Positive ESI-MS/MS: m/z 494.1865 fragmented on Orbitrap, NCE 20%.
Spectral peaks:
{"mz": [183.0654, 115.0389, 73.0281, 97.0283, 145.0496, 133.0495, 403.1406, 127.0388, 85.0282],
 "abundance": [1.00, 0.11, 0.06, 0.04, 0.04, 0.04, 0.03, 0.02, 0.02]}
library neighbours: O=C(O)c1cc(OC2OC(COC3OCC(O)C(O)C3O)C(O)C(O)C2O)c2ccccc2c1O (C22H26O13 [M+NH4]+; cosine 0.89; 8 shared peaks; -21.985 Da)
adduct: [M+NH4]+
neutral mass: 476.1530
candidate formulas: C20H28O13 (-0.7 ppm), C26H20N8S (-1.0 ppm), C20H31Cl2N4O3P (+3.3 ppm), C15H29ClF4N2O8 (-4.6 ppm); 177 CHNOPSFCl formulas within 5 ppm
formula: C20H28O13
fragments: 183.0654 C9H11O4+; 145.0496 C6H9O4+; 133.0495 C5H9O4+; 115.0389 C5H7O3+; 97.0283 C5H5O2+; 73.0281 C3H5O2+
class: Organooxygen compounds / Carbohydrates and carbohydrate conjugates
smiles: COC(=O)c1ccc(OC)cc1OC1OC(COC2OCC(O)C(O)C2O)C(O)C(O)C1O
name: Primeverin
